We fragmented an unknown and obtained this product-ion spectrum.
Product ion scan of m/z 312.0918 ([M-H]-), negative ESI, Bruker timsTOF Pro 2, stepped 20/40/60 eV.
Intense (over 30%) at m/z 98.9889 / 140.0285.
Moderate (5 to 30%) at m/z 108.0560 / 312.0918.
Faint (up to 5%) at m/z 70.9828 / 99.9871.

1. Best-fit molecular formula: C15H15N5OS
2. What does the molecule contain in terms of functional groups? amide, nitrile, thioether, benzene ring
3. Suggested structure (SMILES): N#Cc1ccccc1NC(=O)CCSc1nncn1C1CC1
